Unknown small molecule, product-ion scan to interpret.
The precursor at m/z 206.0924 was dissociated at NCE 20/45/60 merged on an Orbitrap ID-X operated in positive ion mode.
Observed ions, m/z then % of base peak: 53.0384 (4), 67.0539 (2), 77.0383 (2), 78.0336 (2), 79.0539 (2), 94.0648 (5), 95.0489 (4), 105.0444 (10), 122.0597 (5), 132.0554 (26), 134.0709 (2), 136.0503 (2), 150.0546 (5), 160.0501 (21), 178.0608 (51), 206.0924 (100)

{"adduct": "[M+H]+", "neutral_mass": "205.0851", "precursor_ion": "C10H12N3O2+", "fragments": "178.0608 C8H8N3O2+; 160.0501 C8H6N3O+; 132.0554 C7H6N3+", "neutral_losses": "C2H4 (ethylene) to 178.0608", "formula": "C10H11N3O2", "rdbe": "7", "groups": "carboxylic acid; pyridine; pyrazole", "smiles": "CCn1ncc2cc(C(=O)O)c(C)nc21"}
